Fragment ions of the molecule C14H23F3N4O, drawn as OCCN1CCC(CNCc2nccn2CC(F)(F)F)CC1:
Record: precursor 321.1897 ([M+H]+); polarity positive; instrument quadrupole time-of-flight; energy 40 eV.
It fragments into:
142.123,1.000 140.107,0.296 151.048,0.257 163.048,0.145 110.097,0.121 98.096,0.043 171.151,0.032
CCS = 165.3
